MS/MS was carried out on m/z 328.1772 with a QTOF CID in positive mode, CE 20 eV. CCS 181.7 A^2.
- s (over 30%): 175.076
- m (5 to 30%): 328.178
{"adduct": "[M+H]+", "candidate_formulas": "C17H21N5O2 (+1.2 ppm), C15H26N3O3P (-3.8 ppm), C16H25NO6 (+5.3 ppm), C17H26FNO2S (+9.5 ppm); 30 CHNOPSFCl formulas within 10 ppm", "formula": "C17H21N5O2", "groups": "amide; methoxy; benzene ring; piperidine", "smiles": "COc1ccc(C(=O)N2CCCC(c3nnn[nH]3)C2)cc1C1CC1"}
